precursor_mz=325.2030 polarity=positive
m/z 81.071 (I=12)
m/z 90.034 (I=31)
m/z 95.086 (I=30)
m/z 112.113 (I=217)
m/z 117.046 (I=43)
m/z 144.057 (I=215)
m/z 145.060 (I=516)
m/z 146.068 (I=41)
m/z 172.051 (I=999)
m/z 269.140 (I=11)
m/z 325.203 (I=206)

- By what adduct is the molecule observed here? [M+H]+
- Assigned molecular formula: C19H24N4O
- Main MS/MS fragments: 172.051 C9H6N3O+, 144.057 C8H6N3+, 112.113 C7H14N+, 90.034 C6H4N+
- What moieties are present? amide, benzene ring, piperidine
- SMILES: C=CCC1N(C(=O)c2cccc(-n3cncn3)c2)CCCC1(C)C
- Instrument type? Bruker timsTOF Pro 2
- Which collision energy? 40 eV
- CCS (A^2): 179.6
